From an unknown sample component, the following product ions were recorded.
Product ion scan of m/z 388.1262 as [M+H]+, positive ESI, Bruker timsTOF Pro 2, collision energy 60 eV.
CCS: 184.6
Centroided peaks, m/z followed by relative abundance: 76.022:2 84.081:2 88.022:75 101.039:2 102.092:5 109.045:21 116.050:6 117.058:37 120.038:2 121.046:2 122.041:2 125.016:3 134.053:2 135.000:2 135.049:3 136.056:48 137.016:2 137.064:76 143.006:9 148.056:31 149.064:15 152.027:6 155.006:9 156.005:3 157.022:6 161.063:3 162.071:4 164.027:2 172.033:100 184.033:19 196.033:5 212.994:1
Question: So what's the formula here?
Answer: C17H23ClFN3O2S
Question: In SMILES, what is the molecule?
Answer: CC1CN(C(CNC(=O)C2CSCN2)c2c(F)cccc2Cl)CCO1
